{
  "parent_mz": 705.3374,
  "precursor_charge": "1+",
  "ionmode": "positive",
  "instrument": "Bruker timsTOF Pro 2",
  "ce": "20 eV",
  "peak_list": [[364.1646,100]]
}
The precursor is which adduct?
[2M+Na]+
MolecularFormula:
C19H23N3O3
